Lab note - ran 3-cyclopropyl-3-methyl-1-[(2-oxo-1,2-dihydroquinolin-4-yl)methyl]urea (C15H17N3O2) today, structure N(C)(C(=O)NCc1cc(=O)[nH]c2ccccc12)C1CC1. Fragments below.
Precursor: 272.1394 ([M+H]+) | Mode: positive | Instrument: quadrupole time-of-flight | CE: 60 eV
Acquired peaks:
big peaks, 30-100% | 72.081 [C4H10N+]; 77.039 [C6H5+]; 103.055; 128.050 [C9H6N+]; 130.065 [C9H8N+]; 140.050 [C10H6N+]; 141.058 [C10H7N+]; 155.061 [C10H7N2+]
